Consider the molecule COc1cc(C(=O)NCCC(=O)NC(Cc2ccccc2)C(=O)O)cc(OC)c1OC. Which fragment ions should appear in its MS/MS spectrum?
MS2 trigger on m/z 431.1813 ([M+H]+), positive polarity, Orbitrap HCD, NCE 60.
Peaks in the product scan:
- 79.0542 7 = C6H7+
- 81.0334 4
- 81.0698 4
- 109.0647 6 = C7H9O+
- 120.0807 5 = C8H10N+
- 122.0362 5 = C7H6O2+
- 124.0519 8 = C7H8O2+
- 139.0754 15 = C8H11O2+
- 152.0468 21 = C8H8O3+
- 167.0704 12 = C9H11O3+
- 185.0809 4
- 195.0652 100 = C10H11O4+
